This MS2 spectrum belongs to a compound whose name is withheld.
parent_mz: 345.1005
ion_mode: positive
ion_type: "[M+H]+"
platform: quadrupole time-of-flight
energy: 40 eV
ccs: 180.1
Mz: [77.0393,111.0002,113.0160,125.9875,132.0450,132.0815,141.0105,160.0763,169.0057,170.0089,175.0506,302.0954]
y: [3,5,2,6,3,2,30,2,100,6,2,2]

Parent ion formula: C18H18ClN2O3+. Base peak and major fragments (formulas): 169.0057 C8H6ClO2+, 141.0105 C7H6ClO+, 125.9875 C6H3ClO+, 111.0002 C6H4Cl+, 77.0393 C6H5+. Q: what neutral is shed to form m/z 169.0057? C10H12N2O. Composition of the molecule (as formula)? C18H17ClN2O3. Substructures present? amide; methoxy; benzene ring; aryl chloride. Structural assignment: COc1cc(Cl)cc(C(=O)N2CCCc3c(C(N)=O)cccc32)c1. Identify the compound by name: 1-(3-chloro-5-methoxybenzoyl)-1,2,3,4-tetrahydroquinoline-5-carboxamide.
